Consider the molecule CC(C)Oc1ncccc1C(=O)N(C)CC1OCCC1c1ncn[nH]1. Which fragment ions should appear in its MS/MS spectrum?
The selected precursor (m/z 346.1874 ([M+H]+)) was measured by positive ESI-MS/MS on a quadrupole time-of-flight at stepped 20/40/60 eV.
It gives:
Major (above 30% of base peak): [122.0240 [C6H4NO2+],152.0824 [C7H10N3O+],304.1410 [C14H18N5O3+]]
Moderate (5-30%): [94.0294 [C5H4NO+],110.0717 [C5H8N3+],183.1245 [C8H15N4O+],346.1878 [C17H24N5O3+]]
Minor (below 5%): [122.0721 [C6H8N3+]]
